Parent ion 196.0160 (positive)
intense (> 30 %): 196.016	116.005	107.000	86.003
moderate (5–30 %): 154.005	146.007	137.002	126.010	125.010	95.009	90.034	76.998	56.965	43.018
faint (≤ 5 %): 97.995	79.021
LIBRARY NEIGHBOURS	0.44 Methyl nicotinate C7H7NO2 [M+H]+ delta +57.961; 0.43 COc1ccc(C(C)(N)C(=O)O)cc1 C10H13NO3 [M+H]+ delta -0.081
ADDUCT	[M+H-H2O]+
CANDIDATE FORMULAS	C9H8ClNO3 (+0.1 ppm), C7H10ClF2NS (+1.1 ppm), C4H9Cl2N5O (+4.1 ppm), C10H3F4N (-4.1 ppm); 8 CHNOPSFCl formulas within 5 ppm
FORMULA	C9H8ClNO3
NEUTRAL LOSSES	C2H2O (ketene) to 154.005
SMILES	CC(=O)Nc1c(Cl)cccc1C(=O)O
INSTRUMENT	Orbitrap ID-X
COLLISION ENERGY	merged NCE 20/45/60
